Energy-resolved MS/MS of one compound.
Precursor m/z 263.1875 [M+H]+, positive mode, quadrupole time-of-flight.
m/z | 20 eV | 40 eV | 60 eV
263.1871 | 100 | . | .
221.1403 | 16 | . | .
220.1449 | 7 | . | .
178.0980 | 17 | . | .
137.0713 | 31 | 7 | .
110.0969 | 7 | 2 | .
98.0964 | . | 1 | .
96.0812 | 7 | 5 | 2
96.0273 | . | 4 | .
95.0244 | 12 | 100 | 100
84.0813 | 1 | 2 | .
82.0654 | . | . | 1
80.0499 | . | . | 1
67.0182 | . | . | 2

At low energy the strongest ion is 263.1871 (C14H23N4O+), but at high energy 95.0244 (C4H3N2O+) outgrows it.
Annotate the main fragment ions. 221.1403 C11H17N4O+; 178.0980 C9H12N3O+; 137.0713 C7H9N2O+; 95.0244 C4H3N2O+. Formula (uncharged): C14H22N4O. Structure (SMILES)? CC(C)n1nccc1C(=O)N1CCC2(CN(C)C2)C1.
